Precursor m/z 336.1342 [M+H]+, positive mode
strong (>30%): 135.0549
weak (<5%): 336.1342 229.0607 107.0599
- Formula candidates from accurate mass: C19H17N3O3 (-0.2 ppm), C13H22ClF4NO2 (-1.8 ppm), C12H14FN9O2 (+4.4 ppm); 26 CHNOPSFCl formulas within 5 ppm
- Empirical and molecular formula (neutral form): C19H17N3O3
- Calculated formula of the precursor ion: C19H18N3O3+
- Label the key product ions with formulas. 135.0549 C7H7N2O+
- Structure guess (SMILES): Cc1ccc(NC(=O)N2N=C(c3ccco3)CC2c2ccco2)cc1
- MS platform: Orbitrap ID-X
- CE: NCE 20%
